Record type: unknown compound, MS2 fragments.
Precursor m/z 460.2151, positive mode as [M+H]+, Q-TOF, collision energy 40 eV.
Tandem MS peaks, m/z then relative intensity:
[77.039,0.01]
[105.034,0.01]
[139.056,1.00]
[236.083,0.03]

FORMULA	C26H26FN5O2
SMILES	COc1ccc(CN2CCN(C(=O)c3cnc4c(cnn4Cc4ccccc4)c3)CC2)cc1F
